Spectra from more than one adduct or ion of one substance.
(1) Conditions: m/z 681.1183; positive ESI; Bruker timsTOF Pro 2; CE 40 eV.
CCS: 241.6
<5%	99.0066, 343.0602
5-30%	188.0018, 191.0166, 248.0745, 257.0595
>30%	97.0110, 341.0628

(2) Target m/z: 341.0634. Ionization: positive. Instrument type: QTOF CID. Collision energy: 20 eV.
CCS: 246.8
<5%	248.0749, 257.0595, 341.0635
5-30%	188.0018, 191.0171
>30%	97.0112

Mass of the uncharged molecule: 340.0555 from 681.1183 as [2M+H]+; 340.0561 from 341.0634 as [M+H]+.
{"formula": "C14H16N2O4S2", "fragments": "from the [M+H]+ precursor, 257.0595 C10H13N2O4S+; 191.0171 C10H7O2S+; 188.0018 C6H6NO4S+; 97.0112 C5H5S+", "smiles": "CNS(=O)(=O)c1cc(C(=O)N(Cc2ccsc2)C2CC2)co1"}
